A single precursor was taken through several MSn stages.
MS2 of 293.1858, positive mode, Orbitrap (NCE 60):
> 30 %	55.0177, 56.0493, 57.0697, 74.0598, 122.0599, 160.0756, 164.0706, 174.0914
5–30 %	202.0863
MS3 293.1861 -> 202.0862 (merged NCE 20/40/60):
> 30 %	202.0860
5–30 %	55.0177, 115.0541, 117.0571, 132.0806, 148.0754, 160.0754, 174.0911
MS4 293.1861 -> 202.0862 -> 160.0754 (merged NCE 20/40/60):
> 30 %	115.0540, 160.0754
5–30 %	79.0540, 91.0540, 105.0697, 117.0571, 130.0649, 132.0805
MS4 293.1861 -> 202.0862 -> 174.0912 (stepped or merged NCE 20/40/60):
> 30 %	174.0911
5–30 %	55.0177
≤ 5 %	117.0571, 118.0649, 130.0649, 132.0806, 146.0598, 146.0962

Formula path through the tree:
C16H25N2O3+ -(C4H13NO)-> C12H12NO2+ -(C2H2O)-> C10H10NO+
C16H25N2O3+ -(C4H13NO)-> C12H12NO2+ -(CO)-> C11H12NO+
adduct: [M+H]+
formula: C16H24N2O3
class: Quinolines and derivatives / Hydroquinolines
name: Carteolol
smiles: CC(C)(C)NCC(O)COc1cccc2c1CCC(=O)N2
